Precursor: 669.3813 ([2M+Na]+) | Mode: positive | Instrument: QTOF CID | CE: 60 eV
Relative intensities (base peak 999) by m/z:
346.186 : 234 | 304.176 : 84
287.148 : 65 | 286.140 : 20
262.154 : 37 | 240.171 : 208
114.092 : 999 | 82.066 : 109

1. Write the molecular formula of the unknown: C15H25N5O3
2. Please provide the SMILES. COC1CC(C(=O)N2CCN(Cc3noc(C)n3)CC2)N(C)C1
